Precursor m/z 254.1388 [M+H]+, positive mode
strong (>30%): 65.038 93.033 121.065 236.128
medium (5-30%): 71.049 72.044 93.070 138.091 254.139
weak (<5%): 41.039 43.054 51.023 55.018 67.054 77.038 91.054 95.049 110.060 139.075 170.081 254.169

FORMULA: C13H19NO4
SMILES: C1CC2CC1C(NC(=O)C1CCCO1)C2C(=O)O
INSTRUMENT: Orbitrap ID-X, MSn scans merged into one pseudo-MS2
COLLISION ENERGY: NCE 15/20/40/60 merged
